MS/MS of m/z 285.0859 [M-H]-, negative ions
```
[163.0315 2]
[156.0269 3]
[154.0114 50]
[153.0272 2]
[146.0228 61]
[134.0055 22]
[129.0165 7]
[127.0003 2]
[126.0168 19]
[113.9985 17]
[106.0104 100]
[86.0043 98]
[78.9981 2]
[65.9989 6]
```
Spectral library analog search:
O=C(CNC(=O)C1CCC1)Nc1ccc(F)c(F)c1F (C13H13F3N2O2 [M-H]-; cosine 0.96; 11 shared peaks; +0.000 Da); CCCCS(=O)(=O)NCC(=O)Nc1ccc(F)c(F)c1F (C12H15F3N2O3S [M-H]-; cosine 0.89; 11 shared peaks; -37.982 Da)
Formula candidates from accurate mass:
C13H13F3N2O2 (+0.9 ppm), C18H16ClF (+2.5 ppm), C16H15FN2S (-2.9 ppm), C10H14F4N2O3 (-3.1 ppm), C16H12F2N2O (+4.9 ppm); 37 CHNOPSFCl formulas within 10 ppm
Deduce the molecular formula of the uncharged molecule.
C13H13F3N2O2
Can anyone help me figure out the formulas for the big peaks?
154.0114 C7H2F2NO-, 146.0228 C6H3F3N-, 65.9989 C3NO-
Resolved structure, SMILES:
Fc1c(F)ccc(NC(=O)CNC(=O)C2CC2C)c1F
Instrument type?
Bruker timsTOF Pro 2
Collision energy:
60 eV
CCS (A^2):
164.1
